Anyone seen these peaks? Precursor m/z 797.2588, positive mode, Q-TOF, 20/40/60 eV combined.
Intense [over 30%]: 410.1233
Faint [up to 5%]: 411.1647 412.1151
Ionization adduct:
[2M+Na]+
What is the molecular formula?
C20H22ClN3O3
